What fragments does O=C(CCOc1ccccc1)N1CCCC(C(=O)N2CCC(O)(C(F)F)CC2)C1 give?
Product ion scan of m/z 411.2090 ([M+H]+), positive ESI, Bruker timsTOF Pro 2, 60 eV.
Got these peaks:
| m/z | rel. int. | ion |
|---|---|---|
| 77.0389 | 13 | C6H5+ |
| 84.0813 | 100 | C5H10N+ |
| 94.0659 | 4 |  |
| 107.0497 | 21 |  |
| 110.0605 | 4 | C6H8NO+ |
| 112.0761 | 90 | C6H10NO+ |
| 114.0716 | 16 | C6H9FN+ |
| 124.0760 | 3 | C7H10NO+ |
| 134.0782 | 18 | C6H10F2N+ |
| 138.0913 | 9 | C8H12NO+ |
| 149.0603 | 5 |  |
| 152.0885 | 37 | C6H12F2NO+ |
| 164.0886 | 10 | C7H12F2NO+ |
| 178.0672 | 7 | C7H10F2NO2+ |
| 234.1297 | 6 | C11H18F2NO2+ |
| 263.1568 | 4 | C12H21F2N2O2+ |
